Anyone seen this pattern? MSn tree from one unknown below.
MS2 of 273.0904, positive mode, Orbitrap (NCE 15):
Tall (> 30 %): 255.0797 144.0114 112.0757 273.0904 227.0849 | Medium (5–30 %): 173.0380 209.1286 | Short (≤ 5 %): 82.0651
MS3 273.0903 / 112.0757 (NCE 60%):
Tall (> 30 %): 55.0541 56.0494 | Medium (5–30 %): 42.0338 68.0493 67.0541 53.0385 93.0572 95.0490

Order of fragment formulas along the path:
C11H17N2O4S+, minus C5H7NO3S gives C6H10NO+
Ion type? [M+H]+
Top-ranked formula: C11H16N2O4S
Structure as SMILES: C1CC(C(=O)O)CCN1S(=O)(=O)c1ccn(C)c1
Name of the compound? 1-[(1-methyl-1H-pyrrol-3-yl)sulfonyl]piperidine-4-carboxylic acid
